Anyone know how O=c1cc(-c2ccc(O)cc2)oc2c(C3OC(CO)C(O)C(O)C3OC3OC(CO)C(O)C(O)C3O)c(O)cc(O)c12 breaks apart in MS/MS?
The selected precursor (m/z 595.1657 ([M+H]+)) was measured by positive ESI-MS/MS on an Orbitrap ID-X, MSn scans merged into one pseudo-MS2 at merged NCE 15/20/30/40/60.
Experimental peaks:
# Product m/z	Intensity	annotation
313.071	100	C17H13O6+
283.061	55	C16H11O5+
595.166	54	C27H31O15+
433.113	47	C21H21O10+
284.069	39	C16H12O5+
271.060	33	C15H11O5+
295.061	16	C17H11O5+
337.071	15	C19H13O6+
323.092	13
297.076	13	C17H13O5+
121.029	12
415.103	11	C21H19O9+
